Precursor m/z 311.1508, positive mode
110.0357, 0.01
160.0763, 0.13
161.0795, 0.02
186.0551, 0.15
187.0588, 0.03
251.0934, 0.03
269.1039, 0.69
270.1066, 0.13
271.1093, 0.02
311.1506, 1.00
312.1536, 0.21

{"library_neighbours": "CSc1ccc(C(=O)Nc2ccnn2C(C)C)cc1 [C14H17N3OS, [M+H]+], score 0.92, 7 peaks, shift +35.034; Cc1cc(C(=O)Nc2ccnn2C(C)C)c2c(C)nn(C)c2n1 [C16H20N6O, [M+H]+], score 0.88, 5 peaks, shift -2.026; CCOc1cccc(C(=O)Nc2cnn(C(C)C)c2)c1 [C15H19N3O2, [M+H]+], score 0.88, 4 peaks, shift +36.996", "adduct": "[M+H]+", "neutral_mass": "310.1430", "candidate_formulas": "C14H27FO2S2 (-0.4 ppm), C11H24Cl2N6 (-1.4 ppm), C17H18N4O2 (+1.8 ppm), C10H23FN6S2 (+8.2 ppm); 32 CHNOPSFCl formulas within 10 ppm", "formula": "C17H18N4O2", "groups": "amide, pyridine, furan, pyrazole", "smiles": "Cc1nc(-c2ccco2)ccc1C(=O)Nc1ccnn1C(C)C", "instrument": "Bruker timsTOF Pro 2", "collision_energy": "20 eV", "ccs": "174.6"}
